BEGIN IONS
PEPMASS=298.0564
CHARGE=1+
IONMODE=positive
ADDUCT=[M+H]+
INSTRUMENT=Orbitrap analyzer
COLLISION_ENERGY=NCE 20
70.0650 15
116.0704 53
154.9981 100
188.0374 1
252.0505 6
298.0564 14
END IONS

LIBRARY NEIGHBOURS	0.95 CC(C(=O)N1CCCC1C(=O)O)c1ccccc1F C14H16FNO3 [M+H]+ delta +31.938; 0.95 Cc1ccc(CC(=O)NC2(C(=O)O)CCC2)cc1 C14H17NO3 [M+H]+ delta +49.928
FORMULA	C13H15NO3S2
DIAGNOSTIC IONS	70.0650 = pyrrolinium (proline/pyrrolidine immonium)
SMILES	O=C(O)C1CCCN1C(=O)C1SCCc2sccc21
